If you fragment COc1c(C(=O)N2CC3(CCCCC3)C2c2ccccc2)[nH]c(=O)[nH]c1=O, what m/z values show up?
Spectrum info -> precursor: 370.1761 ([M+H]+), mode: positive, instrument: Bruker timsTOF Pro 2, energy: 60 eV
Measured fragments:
+++ [> 30 %]: m/z 126.0064 [C4H2N2O3+]
++ [5–30 %]: m/z 98.0122 [C3H2N2O2+],112.0034 [C4H2NO3+],117.0705 [C9H9+],169.0251 [C6H5N2O4+]
+ [≤ 5 %]: m/z 91.0549 [C7H7+],115.0548 [C9H7+],128.0624 [C10H8+]
CCS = 190.6
